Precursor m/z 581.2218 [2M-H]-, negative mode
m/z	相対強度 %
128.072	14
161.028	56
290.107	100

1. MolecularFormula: C12H21NO5S
2. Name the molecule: 1-[2-(2-methylpropane-2-sulfonyl)acetyl]piperidine-4-carboxylic acid
3. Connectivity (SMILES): CC(C)(C)S(=O)(=O)CC(=O)N1CCC(C(=O)O)CC1
4. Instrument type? Bruker timsTOF Pro 2
5. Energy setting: 20/40/60 eV combined
6. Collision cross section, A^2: 240.2
